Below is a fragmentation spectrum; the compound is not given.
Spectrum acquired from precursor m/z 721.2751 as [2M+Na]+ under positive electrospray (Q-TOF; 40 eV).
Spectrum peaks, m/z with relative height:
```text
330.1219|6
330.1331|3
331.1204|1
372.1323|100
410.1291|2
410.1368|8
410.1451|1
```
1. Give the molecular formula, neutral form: C20H19N3O3
2. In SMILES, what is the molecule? COc1ccc2cc(C(=O)N3CCc4ccccc4C3C(N)=O)[nH]c2c1
